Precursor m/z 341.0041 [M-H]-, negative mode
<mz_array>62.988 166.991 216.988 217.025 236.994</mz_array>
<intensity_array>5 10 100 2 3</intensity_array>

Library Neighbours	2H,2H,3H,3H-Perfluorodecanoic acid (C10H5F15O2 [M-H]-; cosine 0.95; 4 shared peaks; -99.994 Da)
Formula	C8H5F11O2
Precursor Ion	C8H4F11O2-
Rdbe	1
Name	2H,2H,3H,3H-Perfluorooctanoic acid
Smiles	O=C(O)CCC(F)(F)C(F)(F)C(F)(F)C(F)(F)C(F)(F)F
Instrument	Orbitrap ID-X
Collision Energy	NCE 60
